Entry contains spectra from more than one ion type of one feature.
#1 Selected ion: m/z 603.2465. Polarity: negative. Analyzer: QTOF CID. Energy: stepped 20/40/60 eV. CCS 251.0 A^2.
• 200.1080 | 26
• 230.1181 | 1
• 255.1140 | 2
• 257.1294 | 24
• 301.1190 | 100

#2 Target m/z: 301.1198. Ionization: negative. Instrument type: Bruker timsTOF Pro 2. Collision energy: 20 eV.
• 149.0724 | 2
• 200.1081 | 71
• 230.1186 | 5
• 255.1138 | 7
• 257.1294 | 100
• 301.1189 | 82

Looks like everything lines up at 302.1269 from 603.2465 as [2M-H]-; 302.1271 from 301.1198 as [M-H]- neutral.
{"formula": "C16H18N2O4", "fragments": "from the [M-H]- precursor, 257.1294 C15H17N2O2-; 255.1138 C15H15N2O2-; 230.1186 C14H16NO2-; 200.1081 C13H14NO-", "smiles": "O=C(O)CNC(=O)c1ccc(NC(=O)C2CC3(CC3)C2)cc1"}
